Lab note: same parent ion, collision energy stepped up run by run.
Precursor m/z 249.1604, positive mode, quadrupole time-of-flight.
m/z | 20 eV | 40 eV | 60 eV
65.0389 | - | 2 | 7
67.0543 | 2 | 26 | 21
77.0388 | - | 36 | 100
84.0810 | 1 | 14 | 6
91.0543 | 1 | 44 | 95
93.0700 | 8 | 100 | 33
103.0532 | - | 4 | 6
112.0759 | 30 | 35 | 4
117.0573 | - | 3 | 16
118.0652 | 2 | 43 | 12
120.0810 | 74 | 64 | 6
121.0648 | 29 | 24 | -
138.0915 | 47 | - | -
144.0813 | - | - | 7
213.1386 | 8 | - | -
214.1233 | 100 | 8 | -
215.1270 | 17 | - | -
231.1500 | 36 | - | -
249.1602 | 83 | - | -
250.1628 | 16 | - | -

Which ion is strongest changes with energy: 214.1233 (C14H16NO+) at the low end, 77.0388 (C6H5+) at the high end.
1. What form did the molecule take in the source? [M+H]+
2. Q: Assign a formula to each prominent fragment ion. 231.1500 C14H19N2O+, 214.1233 C14H16NO+, 138.0915 C8H12NO+, 121.0648 C8H9O+, 120.0810 C8H10N+, 118.0652 C8H8N+, 117.0573 C8H7N+, 112.0759 C6H10NO+
3. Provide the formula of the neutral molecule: C14H20N2O2
4. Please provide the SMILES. NC1CCC(C(=O)NCc2ccccc2CO)C1
